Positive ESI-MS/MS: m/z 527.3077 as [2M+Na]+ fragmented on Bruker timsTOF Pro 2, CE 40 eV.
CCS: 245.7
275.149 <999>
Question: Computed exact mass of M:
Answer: 252.1586
Question: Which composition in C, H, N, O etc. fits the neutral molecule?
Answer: C12H20N4O2
